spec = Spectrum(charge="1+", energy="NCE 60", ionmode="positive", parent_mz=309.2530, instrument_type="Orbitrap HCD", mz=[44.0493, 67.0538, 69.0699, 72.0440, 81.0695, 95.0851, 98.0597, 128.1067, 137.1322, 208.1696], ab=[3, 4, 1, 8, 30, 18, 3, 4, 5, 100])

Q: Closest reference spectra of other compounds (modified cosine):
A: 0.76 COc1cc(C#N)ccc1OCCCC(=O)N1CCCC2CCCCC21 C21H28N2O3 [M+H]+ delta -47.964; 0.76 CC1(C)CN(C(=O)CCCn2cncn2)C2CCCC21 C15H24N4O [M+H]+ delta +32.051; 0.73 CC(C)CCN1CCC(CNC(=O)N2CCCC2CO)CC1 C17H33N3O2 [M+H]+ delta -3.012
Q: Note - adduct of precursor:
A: [M+H]+
Q: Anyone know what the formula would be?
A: C18H32N2O2
Q: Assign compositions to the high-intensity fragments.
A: 208.1696 C13H22NO+, 137.1322 C10H17+, 128.1067 C7H14NO+, 98.0597 C5H8NO+, 95.0851 C7H11+, 81.0695 C6H9+, 72.0440 C3H6NO+, 67.0538 C5H7+
Q: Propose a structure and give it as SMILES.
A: O=C(NCCN1CCC(O)CC1)C1CCCC2CCCCC21
